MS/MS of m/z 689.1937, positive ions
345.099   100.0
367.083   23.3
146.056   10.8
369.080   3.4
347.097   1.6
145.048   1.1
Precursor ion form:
[2M+H]+
What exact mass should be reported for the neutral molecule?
344.0939
What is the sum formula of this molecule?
C15H18ClFN2O4
Inferred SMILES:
COCC1(C(N)=O)CCCN1C(=O)COc1ccc(Cl)c(F)c1
Which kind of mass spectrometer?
Bruker timsTOF Pro 2
Energy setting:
stepped 20/40/60 eV
Collision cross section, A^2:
246.2
